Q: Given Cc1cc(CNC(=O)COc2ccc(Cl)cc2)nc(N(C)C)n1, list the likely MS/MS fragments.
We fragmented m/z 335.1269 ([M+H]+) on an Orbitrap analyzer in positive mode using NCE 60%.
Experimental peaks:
95.0601:67[C5H7N2+] 148.0630:183 150.1024:94[C8H12N3+] 151.1102:330[C8H13N3+] 162.0661:50[C8H8N3O+] 165.1134:999[C8H13N4+] 166.1213:113[C8H14N4+] 178.0975:110[C9H12N3O+]
